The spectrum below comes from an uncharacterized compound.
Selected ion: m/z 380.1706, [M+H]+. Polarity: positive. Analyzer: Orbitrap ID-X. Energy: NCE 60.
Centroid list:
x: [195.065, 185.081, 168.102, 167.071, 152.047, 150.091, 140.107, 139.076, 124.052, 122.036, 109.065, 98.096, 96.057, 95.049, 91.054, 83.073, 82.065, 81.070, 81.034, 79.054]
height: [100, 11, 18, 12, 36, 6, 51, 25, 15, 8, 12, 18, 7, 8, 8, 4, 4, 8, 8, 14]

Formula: C19H25NO7
Smiles: C12CCC(CC(OC(=O)c3cc(OC)c(OC)c(OC)c3)(C(=O)O)C1)N2C
